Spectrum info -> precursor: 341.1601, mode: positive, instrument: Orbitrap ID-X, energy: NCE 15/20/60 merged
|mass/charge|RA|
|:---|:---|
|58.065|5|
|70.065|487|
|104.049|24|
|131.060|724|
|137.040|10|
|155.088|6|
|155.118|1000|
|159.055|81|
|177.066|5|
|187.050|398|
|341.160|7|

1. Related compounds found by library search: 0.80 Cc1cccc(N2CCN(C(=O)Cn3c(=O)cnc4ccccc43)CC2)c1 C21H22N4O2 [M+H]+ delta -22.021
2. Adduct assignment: [M+H]+
3. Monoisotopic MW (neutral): 340.1535
4. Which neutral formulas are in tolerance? C18H20N4O3 (-2.1 ppm), C9H22FN8O3P (-2.4 ppm), C11H26ClN6O2P (-4.5 ppm); 28 CHNOPSFCl formulas within 5 ppm
5. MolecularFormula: C18H20N4O3
6. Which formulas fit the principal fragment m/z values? 155.118 C8H15N2O+, 131.060 C8H7N2+, 70.065 C4H8N+
7. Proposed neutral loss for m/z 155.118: C10H6N2O2
8. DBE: 11
9. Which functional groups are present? amide, benzene ring, pyrrolidine
10. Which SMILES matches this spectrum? O=C(NC1CC1)C1CCCN1C(=O)Cn1c(=O)cnc2ccccc21
